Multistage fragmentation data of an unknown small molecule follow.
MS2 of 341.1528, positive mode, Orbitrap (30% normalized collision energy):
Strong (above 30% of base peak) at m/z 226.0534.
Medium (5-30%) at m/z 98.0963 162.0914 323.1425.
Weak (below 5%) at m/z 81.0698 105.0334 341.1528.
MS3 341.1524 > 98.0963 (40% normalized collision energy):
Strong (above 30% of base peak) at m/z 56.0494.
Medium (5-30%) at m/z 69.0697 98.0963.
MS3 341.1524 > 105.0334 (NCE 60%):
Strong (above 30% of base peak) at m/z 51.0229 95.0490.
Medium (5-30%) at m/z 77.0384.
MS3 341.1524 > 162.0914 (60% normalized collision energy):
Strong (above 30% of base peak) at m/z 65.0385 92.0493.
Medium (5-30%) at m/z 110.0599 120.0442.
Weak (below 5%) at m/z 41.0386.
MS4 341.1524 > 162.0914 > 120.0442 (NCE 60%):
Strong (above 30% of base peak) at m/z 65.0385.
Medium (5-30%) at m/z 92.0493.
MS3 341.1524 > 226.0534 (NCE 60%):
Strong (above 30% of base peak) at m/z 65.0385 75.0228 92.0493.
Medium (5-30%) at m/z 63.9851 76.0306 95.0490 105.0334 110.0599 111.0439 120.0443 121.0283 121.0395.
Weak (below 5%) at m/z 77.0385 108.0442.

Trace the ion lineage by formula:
C16H25N2O4S+ -(C10H13NO4S)-> C6H12N+
C16H25N2O4S+ -(C9H20N2O3S)-> C7H5O+
C16H25N2O4S+ -(C6H13NO3S)-> C10H12NO+ -(C3H6)-> C7H6NO+
C16H25N2O4S+ -(C6H13NO)-> C10H12NO3S+
1. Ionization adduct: [M+H]+
2. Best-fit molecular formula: C16H24N2O4S
3. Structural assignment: CC(C)NS(=O)(=O)c1ccc(C(=O)N2CCC(C)C(O)C2)cc1
